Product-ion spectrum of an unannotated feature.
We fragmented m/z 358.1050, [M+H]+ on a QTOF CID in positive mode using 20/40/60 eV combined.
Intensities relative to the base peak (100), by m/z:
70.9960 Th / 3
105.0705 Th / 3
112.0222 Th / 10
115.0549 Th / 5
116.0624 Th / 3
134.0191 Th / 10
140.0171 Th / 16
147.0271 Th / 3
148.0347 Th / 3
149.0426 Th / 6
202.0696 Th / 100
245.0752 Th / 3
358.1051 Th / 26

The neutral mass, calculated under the [M+H]+ assumption, is 358.1050 - 1.0073 = 357.0977 Da.
Accurate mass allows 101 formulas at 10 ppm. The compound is C18H19N3OS2 (+2.2 ppm, 11 rings plus double bonds).
Annotated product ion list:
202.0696 C12H12NS+, loss of C6H8N2OS
140.0171 C6H6NOS+, loss of C12H14N2S
112.0222 C5H6NS+, loss of C13H14N2OS
Substructures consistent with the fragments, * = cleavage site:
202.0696 *CCc1nc(-c2ccccc2)c(C)s1
140.0171 *C(=O)c1sc(C)nc1C
112.0222 *c1sc(C)nc1C
Confirmed: Cc1nc(C)c(C(=O)NCCc2nc(-c3ccccc3)c(C)s2)s1 (C18H19N3OS2).
